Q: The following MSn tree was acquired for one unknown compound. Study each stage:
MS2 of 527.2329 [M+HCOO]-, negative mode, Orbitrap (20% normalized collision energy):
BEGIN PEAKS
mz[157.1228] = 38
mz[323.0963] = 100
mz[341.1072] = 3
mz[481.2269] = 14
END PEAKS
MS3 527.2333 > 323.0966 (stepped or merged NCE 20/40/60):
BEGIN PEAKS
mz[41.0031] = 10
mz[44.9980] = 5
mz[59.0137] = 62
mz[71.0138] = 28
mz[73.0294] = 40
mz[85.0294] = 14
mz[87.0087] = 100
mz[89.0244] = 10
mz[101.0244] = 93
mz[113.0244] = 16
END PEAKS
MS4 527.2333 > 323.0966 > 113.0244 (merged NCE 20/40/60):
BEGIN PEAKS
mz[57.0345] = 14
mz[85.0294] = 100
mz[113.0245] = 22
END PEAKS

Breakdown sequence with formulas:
C22H39O14- -(C10H20O4)-> C12H19O10- -(C7H14O7)-> C5H5O3-
Molecular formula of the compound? C21H38O12. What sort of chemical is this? Saccharolipids. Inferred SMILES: CC(C)CCCCCC(=O)OCC1OC(OC2OC(CO)C(O)C(O)C2O)C(O)C(O)C1O.
